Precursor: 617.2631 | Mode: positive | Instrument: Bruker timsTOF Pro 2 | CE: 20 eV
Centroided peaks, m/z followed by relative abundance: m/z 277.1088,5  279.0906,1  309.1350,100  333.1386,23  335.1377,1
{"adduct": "[2M+H]+", "formula": "C17H16N4O2", "fragments": "309.1350 C17H17N4O2+; 277.1088 C16H13N4O+", "smiles": "COCc1cccc(C(=O)Nc2cccc(-c3nnc[nH]3)c2)c1"}
